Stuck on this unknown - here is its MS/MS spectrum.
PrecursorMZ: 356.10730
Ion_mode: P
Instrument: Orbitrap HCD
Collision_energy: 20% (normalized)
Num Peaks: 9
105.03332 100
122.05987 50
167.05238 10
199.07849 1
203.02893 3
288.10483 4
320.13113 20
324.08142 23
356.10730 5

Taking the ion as [M+H]+, the neutral mass is 356.10730 - 1.0073 = 355.1000 Da.
Only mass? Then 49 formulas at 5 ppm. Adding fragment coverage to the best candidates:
C16H22NO4PS -1.9 ppm, 90%
C17H22ClNO3S -2.4 ppm, 100%
C15H16ClF2N5O -3.2 ppm, 92%
C12H19F2N3O5S -3.7 ppm, 89%
C9H22N7O2PS2 -3.9 ppm, 89%
C17H22ClNO3S explains m/z 167.05238 as C9H11OS+, a fragment for which C15H16ClF2N5O has no subformula.
Fragments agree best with C17H22ClNO3S, which has 7 rings plus double bonds and a -2.4 ppm error.
Interpreting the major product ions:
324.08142 C16H19ClNO2S+, loss of methanol (CH4O)
320.13113 C17H22NO3S+, loss of hydrogen chloride (ClH)
288.10483 C16H18NO2S+, loss of CH5ClO
167.05238 C9H11OS+, loss of C8H12ClNO2
122.05987 C7H8NO+, loss of C10H15ClO2S
105.03332 C7H5O+, loss of C10H18ClNO2S; benzoyl
Structural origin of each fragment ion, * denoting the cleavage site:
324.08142 *C(=O)CCCCC1SCC(NC(=O)c2ccccc2)C1Cl
320.13113 *C1C(NC(=O)c2ccccc2)CSC1CCCCC(=O)OC
288.10483 *C(=O)CCCCC1SCC(NC(=O)c2ccccc2)C1*
122.05987 *NC(=O)c1ccccc1
Identified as C(=O)(CCCCC1SCC(NC(=O)c2ccccc2)C1Cl)OC (molecular formula C17H22ClNO3S).
